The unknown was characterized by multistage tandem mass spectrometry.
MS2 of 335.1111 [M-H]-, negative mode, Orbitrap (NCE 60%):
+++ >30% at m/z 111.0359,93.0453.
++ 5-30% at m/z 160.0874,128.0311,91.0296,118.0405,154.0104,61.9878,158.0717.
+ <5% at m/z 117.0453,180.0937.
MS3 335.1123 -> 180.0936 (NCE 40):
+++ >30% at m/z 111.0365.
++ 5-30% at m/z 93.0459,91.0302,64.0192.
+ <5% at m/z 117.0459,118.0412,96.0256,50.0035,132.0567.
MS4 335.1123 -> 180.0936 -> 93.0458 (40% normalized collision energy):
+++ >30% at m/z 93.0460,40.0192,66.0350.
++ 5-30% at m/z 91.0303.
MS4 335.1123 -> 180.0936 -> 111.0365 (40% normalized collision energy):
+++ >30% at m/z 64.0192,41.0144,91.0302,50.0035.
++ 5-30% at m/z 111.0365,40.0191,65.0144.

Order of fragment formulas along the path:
C16H14F3N4O- -(C7H3F2NO)-> C9H11FN3- -(C4H6FN)-> C5H5N2-
C16H14F3N4O- -(C7H3F2NO)-> C9H11FN3- -(C4H7N)-> C5H4FN2-
FORMULA	C16H15F3N4O
SMILES	O=C(Nc1cc(F)cc(F)c1)N1CCN(c2ncccc2F)CC1
